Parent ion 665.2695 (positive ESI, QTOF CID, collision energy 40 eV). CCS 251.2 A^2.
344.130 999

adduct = [2M+Na]+
formula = C17H23NO3S
fragments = 344.130 C17H23NNaO3S+
